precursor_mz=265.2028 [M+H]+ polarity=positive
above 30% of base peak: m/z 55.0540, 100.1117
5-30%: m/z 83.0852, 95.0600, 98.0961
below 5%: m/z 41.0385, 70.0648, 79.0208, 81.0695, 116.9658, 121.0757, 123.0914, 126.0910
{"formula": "C14H24N4O", "precursor_ion": "C14H25N4O+", "smiles": "Cc1[nH]ncc1CCCNC(=O)N1CCCCC1C", "instrument": "Orbitrap ID-X", "collision_energy": "NCE 60%"}
